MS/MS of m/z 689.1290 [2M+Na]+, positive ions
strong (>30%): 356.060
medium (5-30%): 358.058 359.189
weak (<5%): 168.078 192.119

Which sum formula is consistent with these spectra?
C14H12FN5O2S
Molecule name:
4-cyclopropyl-2-fluoro-N-{[1,2,4]triazolo[1,5-a]pyrimidin-2-yl}benzene-1-sulfonamide
Output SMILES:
O=S(=O)(Nc1nc2ncccn2n1)c1ccc(C2CC2)cc1F
Instrument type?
Bruker timsTOF Pro 2
Collision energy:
stepped 20/40/60 eV
Collision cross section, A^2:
255.4
